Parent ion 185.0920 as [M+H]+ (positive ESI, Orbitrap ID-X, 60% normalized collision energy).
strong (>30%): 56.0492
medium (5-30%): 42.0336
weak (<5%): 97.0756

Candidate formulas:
C8H12N2O3 (-0.4 ppm), C6H14F2N2S (+0.8 ppm)
Deduce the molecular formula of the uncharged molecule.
C8H12N2O3
double_bond_equivalents:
4
What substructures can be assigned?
carboxylic acid; pyrazole
Best-matching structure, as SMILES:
Cc1nn(C)c(C)c1OCC(=O)O
